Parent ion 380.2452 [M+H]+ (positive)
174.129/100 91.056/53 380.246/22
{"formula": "C22H29N5O", "smiles": "Cc1c(-c2cc(CN(C)C3CCCN(Cc4ccccc4)C3)on2)cnn1C", "instrument": "Bruker timsTOF Pro 2", "collision_energy": "20/40/60 eV combined", "ccs": "195.5"}
